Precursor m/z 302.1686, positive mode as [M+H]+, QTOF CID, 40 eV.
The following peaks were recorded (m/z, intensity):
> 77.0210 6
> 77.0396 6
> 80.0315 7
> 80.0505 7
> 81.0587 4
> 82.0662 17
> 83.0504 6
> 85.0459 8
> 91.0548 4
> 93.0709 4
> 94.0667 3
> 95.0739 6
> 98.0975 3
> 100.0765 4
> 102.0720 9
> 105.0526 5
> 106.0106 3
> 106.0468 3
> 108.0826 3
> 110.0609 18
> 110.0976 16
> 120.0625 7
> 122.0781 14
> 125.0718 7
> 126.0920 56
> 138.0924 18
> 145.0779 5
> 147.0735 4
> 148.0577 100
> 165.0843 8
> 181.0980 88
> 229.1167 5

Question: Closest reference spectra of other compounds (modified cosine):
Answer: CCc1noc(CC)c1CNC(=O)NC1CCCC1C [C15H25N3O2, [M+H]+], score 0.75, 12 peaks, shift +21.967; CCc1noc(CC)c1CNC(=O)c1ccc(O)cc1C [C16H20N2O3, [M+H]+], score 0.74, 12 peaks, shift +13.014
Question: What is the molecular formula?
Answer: C14H21F2N3O2
Question: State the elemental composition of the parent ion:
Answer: C14H22F2N3O2+
Question: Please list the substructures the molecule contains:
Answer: urea, pyrrolidine
Question: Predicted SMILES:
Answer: CCc1noc(CC)c1CNC(=O)N1CCCC1C(F)F
